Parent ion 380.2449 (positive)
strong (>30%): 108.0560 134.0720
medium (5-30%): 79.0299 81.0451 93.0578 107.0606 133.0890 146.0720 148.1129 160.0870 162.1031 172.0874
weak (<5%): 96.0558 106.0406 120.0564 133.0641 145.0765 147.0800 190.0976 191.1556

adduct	[M+H]+
neutral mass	379.2372
formula	C22H29N5O
precursor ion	C22H30N5O+
fragments	162.1031 C9H12N3+, 134.0720 C7H8N3+, 108.0560 C5H6N3+
rdbe	11
smiles	Cc1ccc(C)c(N2CCN(C(=O)C3CCN(c4cnccn4)CC3)CC2)c1
name	2-{4-[4-(2,5-dimethylphenyl)piperazine-1-carbonyl]piperidin-1-yl}pyrazine
instrument	Bruker timsTOF Pro 2
collision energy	60 eV
ccs	202.1
